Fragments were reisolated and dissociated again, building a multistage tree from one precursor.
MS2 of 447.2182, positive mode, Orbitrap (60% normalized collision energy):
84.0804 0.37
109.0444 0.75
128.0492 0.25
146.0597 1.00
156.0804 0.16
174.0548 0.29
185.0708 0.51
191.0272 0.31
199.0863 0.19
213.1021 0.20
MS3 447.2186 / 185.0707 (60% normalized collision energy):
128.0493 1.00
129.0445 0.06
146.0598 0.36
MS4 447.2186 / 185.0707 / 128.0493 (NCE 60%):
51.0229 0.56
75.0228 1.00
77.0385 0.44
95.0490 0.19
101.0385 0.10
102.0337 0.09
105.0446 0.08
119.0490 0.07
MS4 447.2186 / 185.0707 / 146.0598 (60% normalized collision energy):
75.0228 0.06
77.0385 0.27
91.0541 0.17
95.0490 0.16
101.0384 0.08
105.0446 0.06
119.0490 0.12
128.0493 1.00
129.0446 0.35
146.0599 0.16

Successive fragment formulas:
C26H28FN4O2+, minus C15H19FN2O gives C11H9N2O+, minus C2H3NO gives C9H6N+
C26H28FN4O2+, minus C15H19FN2O gives C11H9N2O+, minus C2HN gives C9H8NO+
Adduct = [M+H]+
Formula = C26H27FN4O2
Smiles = c1(CN2CCC(N3CCCN(C(=O)c4nccc5ccccc45)CC3)C2=O)ccc(F)cc1
Name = 1-[(4-FLUOROPHENYL)METHYL]-3-[4-(ISOQUINOLINE-1-CARBONYL)-1,4-DIAZEPAN-1-YL]PYRROLIDIN-2-ONE
